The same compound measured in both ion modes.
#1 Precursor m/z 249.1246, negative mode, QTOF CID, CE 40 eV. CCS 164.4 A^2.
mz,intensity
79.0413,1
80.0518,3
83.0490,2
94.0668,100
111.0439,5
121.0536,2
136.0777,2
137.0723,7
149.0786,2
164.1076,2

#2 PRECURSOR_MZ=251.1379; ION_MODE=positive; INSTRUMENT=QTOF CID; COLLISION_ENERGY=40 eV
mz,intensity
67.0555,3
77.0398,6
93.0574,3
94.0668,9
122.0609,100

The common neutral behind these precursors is 250.1319 from 249.1246 as [M-H]-, 250.1306 from 251.1379 as [M+H]+.
formula	C13H18N2O3
fragments	from the [M-H]- precursor, 137.0723 C7H9N2O-, 111.0439 C6H7O2-, 94.0668 C6H8N-, 80.0518 C5H6N-
smiles	O=C(NC(C)(C(=O)O)C1CC1)c1ccc(C)n1C
